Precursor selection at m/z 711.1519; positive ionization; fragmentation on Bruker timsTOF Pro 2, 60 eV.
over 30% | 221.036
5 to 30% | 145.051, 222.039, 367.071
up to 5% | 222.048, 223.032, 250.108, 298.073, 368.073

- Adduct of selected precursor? [2M+Na]+
- State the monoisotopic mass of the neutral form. 344.0806
- Formula: C15H15F3N2O2S
